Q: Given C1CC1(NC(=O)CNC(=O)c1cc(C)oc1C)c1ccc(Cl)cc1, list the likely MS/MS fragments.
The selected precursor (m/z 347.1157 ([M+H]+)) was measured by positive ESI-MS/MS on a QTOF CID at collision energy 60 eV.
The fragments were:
Weak:
116.0620 [C9H8+], 95.0499 [C6H7O+]
Medium:
115.0541 [C9H7+], 81.0341 [C5H5O+]
Strong:
123.0447 [C7H7O2+]
CCS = 188.7
